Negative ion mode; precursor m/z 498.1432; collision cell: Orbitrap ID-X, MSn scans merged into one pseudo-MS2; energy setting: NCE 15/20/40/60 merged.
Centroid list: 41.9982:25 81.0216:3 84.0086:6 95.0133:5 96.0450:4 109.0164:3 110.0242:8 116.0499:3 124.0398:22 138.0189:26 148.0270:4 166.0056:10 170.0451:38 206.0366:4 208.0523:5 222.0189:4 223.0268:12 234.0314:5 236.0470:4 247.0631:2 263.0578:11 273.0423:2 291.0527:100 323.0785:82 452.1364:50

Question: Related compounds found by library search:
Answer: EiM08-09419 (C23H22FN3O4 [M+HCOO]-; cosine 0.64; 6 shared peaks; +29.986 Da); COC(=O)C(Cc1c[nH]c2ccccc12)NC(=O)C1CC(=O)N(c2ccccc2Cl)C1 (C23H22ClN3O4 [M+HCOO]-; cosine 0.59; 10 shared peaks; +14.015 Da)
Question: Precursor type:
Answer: [M+HCOO]-
Question: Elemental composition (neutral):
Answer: C24H24ClN3O4
Question: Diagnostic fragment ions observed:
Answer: 41.9982 = cyanate
Question: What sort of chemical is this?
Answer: Organic acids and derivatives > Peptidomimetics > Hybrid peptides
Question: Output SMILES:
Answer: COC(=O)C(Cc1c[nH]c2ccccc12)NC(=O)C1CC(=O)N(Cc2ccc(Cl)cc2)C1
